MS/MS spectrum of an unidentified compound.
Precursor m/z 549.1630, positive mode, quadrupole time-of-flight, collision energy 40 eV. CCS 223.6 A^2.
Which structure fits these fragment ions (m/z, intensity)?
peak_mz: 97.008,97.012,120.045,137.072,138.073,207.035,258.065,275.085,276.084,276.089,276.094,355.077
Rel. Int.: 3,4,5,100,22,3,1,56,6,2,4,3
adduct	[2M+H]+
formula	C14H14N2O2S
smiles	NC(=O)c1ccc(NC(=O)CCc2ccsc2)cc1
